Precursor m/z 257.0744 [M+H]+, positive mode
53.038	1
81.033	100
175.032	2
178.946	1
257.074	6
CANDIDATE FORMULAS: C14H12N2OS (+0.3 ppm), C6H14ClFN6S (-0.8 ppm), C10H15ClF2O3 (-2.6 ppm), C12H14FO3P (+2.6 ppm); 10 CHNOPSFCl formulas within 5 ppm
FORMULA: C14H12N2OS
FRAGMENTS: 81.033 C5H5O+
SMILES: S=c1[nH]cc(-c2ccccc2)n1Cc1ccco1
INSTRUMENT: Orbitrap ID-X
COLLISION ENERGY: NCE 20
